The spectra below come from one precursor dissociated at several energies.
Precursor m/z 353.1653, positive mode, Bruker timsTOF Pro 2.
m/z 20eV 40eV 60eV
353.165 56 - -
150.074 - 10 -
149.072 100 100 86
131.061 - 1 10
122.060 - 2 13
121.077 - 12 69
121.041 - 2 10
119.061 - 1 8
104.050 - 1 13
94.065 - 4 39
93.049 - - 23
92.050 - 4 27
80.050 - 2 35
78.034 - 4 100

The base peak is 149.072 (C8H9N2O+) when the collision energy is low and 78.034 (C5H4N+) when it is high.
Adduct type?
[M+H]+
Assign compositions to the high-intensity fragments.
149.072 C8H9N2O+, 131.061 C8H7N2+, 121.077 C7H9N2+, 104.050 C7H6N+, 93.049 C2H9N2S+, 92.050 C6H6N+, 80.050 C5H6N+, 78.034 C5H4N+
Which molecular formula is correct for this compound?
C16H24N4O3S
Can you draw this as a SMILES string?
CN(C)c1ncccc1C(=O)N1CC(S(=O)(=O)NC2CCCC2)C1
